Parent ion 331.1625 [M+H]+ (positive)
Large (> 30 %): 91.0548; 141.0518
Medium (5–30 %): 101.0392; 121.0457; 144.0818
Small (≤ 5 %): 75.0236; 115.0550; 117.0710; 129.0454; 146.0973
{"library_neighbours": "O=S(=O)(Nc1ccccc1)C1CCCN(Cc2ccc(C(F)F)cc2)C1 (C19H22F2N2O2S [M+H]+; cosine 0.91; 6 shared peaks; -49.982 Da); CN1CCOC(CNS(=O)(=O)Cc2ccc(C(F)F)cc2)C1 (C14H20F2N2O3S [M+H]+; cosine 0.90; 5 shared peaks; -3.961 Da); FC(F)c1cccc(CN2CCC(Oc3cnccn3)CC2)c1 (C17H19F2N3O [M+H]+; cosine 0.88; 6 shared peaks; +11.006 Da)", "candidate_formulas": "C19H20F2N2O (+2.6 ppm), C18H25ClF2O (-3.0 ppm), C13H22N4O6 (+3.9 ppm); 43 CHNOPSFCl formulas within 10 ppm", "formula": "C19H20F2N2O", "smiles": "NC(=O)C1(c2ccccc2)CCN(Cc2ccc(C(F)F)cc2)C1", "instrument": "Bruker timsTOF Pro 2", "collision_energy": "60 eV", "ccs": "178.8"}
